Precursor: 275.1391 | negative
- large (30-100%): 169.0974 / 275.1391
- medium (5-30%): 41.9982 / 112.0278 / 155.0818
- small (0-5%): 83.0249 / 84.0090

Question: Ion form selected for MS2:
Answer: [M-H]-
Question: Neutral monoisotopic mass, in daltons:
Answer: 276.1474
Question: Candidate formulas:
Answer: C9H21N6O2P (+0.1 ppm), C15H23ClF2 (+2.7 ppm), C13H22F2N2S (-2.9 ppm), C15H20N2O3 (-3.7 ppm); 7 CHNOPSFCl formulas within 5 ppm
Question: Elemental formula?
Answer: C15H20N2O3
Question: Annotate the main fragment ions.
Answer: 169.0974 C8H13N2O2-; 112.0278 C4H4N2O2-; 41.9982 CNO-
Question: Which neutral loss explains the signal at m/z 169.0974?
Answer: C7H6O
Question: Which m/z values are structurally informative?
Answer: 41.9982 = cyanate
Question: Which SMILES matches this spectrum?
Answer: CC(C)CC1NC(=O)C(Cc2ccc(O)cc2)NC1=O
Question: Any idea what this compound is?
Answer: cyclo(L-Tyr-L-Leu)
Question: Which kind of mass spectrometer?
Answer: Orbitrap ID-X
Question: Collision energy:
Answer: stepped or merged NCE 20/30/60
